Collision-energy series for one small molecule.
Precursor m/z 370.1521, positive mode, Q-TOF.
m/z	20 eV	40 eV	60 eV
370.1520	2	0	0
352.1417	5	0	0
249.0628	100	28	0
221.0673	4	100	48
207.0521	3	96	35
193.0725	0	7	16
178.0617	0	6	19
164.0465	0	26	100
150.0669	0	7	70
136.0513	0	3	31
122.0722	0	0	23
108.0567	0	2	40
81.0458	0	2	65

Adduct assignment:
[M+H]+
MolecularFormula:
C18H19N5O4
SMILES:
Cc1cccc(C)c1NC(=O)CCc1nc2c(=O)[nH]c(=O)n(C)c2nc1O
